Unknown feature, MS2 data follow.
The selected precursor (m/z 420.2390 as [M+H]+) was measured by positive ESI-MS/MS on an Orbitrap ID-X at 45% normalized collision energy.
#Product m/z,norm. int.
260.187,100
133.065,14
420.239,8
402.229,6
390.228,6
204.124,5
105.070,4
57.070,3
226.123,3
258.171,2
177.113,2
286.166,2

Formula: C24H29N5O2
Smiles: c12ccc(C(C)(C)C)nn1c(C1CCN(C(=O)C3COc4ccccc4C3)CC1)nn2
